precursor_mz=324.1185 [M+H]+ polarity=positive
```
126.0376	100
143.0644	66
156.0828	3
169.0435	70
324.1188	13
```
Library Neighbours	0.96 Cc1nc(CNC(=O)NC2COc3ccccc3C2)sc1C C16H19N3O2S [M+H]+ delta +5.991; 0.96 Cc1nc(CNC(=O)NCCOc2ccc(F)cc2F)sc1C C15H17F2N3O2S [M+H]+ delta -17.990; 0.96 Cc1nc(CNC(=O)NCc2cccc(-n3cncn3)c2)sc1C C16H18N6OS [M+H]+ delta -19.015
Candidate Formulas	C15H18FN3O2S (+2.6 ppm), C20H15F2NO (-2.9 ppm), C10H18F5N3OS (+6.7 ppm), C10H13N9O4 (+6.7 ppm), C9H18ClF4N5O (-7.4 ppm); 56 CHNOPSFCl formulas within 10 ppm
Formula	C15H18FN3O2S
Fragments	169.0435 C7H9N2OS+, 126.0376 C6H8NS+
Smiles	Cc1nc(CNC(=O)NCCOc2cccc(F)c2)sc1C
Name	3-[(4,5-dimethyl-1,3-thiazol-2-yl)methyl]-1-[2-(3-fluorophenoxy)ethyl]urea
Instrument	Bruker timsTOF Pro 2
Collision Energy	20 eV
Ccs	168.0
